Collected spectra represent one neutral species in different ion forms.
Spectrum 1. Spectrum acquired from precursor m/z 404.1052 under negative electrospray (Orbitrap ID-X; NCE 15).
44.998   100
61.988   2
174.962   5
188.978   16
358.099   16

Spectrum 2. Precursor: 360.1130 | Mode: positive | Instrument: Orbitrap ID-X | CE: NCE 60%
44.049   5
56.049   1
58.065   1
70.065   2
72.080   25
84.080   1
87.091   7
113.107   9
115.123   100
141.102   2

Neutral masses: 359.1070 from 404.1052 as [M+HCOO]-; 359.1057 from 360.1130 as [M+H]+.
1. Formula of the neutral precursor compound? C15H22ClN3O3S
2. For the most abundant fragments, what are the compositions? from the [M+HCOO]- precursor, 358.099 C15H21ClN3O3S-; 188.978 C7H6ClO2S-; 174.962 C6H4ClO2S-
3. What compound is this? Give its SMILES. CCN1CCN(C(=O)NCCS(=O)(=O)c2ccc(Cl)cc2)CC1
